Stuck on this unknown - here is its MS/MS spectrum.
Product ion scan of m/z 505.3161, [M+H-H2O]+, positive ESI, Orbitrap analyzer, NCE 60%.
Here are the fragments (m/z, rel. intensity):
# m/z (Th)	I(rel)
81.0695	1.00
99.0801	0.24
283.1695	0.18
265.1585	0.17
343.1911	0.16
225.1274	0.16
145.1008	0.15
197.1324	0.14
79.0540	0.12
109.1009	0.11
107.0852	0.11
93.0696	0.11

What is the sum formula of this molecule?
C29H46O8
Best-matching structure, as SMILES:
CC(=O)OC1CC2(C)C(CC1O)C(=O)C=C1C2CCC2(C)C(C(C)(O)C(O)CCC(C)(C)O)CCC12O
What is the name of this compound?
2-O-Acetyl-20-hydroxyecdysone
What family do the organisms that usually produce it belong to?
Asteraceae
